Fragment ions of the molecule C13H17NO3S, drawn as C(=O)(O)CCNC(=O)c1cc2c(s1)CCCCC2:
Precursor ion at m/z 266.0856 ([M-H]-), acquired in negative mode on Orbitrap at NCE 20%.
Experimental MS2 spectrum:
strong (>30%): 266.085 [C13H16NO3S-]
medium (5-30%): 41.998 [CNO-] 194.064 [C10H12NOS-]
